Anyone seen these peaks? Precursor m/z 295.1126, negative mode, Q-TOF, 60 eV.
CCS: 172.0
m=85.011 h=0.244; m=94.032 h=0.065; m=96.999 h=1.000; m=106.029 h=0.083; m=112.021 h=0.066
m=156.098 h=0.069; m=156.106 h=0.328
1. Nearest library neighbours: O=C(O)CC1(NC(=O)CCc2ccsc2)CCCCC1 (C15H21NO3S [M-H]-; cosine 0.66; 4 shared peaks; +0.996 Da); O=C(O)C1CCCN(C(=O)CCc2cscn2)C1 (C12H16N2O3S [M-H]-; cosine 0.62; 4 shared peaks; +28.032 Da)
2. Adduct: [M-H]-
3. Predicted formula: C14H20N2O3S
4. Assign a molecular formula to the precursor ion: C14H19N2O3S-
5. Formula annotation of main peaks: 112.021 C5H6NS-, 96.999 C4H3NS-
6. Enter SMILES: CC1CCC(NC(=O)CCc2cscn2)(C(=O)O)CC1
